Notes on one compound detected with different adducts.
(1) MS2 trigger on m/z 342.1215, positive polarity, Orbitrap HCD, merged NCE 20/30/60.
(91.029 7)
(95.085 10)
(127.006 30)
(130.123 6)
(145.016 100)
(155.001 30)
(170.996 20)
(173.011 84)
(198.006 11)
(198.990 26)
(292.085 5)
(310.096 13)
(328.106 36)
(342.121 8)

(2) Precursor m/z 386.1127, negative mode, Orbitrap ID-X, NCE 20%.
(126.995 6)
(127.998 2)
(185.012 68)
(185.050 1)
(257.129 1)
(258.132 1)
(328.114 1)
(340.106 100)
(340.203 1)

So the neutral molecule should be 341.1142 from 342.1215 as [M+H]+; 341.1145 from 386.1127 as [M+HCOO]-.
{"formula": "C15H20ClN3O4", "fragments": "from the [M+HCOO]- precursor, 340.106 C15H19ClN3O4-; 185.012 C7H6ClN2O2-", "smiles": "COC(=O)c1ncc(NC(=O)NCC2CCCC(C)O2)cc1Cl"}
